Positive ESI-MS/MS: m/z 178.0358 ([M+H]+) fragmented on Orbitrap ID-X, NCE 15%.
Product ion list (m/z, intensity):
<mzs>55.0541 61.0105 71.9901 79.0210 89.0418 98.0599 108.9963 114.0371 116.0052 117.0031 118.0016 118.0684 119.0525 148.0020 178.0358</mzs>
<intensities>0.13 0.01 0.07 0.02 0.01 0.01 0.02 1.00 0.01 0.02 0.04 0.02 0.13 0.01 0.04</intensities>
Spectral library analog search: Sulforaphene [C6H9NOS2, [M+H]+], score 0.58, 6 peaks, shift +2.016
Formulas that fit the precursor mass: C6H3N5O2 (-0.9 ppm), C6H11NOS2 (+1.8 ppm)
Formula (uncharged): C6H11NOS2
Deduce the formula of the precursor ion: C6H12NOS2+
Chemotaxonomic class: Sulfoxides
Name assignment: 4-Methylsulfinylbutyl isothiocyanate
Give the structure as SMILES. C[S+]([O-])CCCCN=C=S
